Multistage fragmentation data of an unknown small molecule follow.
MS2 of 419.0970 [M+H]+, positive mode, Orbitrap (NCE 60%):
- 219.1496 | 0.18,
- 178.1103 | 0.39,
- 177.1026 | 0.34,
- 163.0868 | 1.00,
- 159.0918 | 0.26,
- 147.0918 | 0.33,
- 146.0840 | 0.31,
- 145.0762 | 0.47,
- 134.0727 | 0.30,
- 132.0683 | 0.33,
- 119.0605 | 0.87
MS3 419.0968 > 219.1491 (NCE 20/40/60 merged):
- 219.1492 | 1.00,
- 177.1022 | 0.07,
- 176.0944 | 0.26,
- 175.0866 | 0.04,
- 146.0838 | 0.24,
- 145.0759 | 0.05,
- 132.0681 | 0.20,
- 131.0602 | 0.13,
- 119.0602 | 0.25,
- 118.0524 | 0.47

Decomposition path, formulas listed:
C20H24BrN2O3+ -(C7H5BrO2)-> C13H19N2O+
Best-fit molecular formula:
C20H23BrN2O3
2D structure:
c1cccc(N2CCOCC2)c1NC(=O)C(C)(C)Oc1ccc(Br)cc1
